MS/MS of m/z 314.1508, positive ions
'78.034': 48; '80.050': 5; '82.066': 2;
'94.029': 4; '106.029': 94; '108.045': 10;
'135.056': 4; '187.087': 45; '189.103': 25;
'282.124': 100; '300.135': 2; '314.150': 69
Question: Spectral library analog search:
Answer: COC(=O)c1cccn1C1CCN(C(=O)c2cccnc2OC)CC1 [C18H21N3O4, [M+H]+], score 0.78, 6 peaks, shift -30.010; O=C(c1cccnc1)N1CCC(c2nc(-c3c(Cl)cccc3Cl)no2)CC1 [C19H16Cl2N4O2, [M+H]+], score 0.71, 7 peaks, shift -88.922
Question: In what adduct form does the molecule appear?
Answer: [M+H]+
Question: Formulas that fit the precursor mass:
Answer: C17H19N3O3 (+2.8 ppm), C14H23ClF3NO (+4.8 ppm), C9H23N5O5S (+4.9 ppm), C13H25ClFNO4 (-6.7 ppm), C12H17F2N7O (-8.8 ppm); 34 CHNOPSFCl formulas within 10 ppm
Question: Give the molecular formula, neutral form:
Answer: C17H19N3O3
Question: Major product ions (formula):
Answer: 282.124 C16H16N3O2+, 189.103 C11H13N2O+, 187.087 C11H11N2O+, 106.029 C6H4NO+, 78.034 C5H4N+
Question: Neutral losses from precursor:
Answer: CH4O (methanol) to 282.124
Question: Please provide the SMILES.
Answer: n1cccc(C(=O)N2CCC(n3cccc3C(=O)OC)CC2)c1
Question: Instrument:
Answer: Bruker timsTOF Pro 2
Question: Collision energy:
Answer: stepped 20/40/60 eV
Question: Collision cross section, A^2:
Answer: 177.1
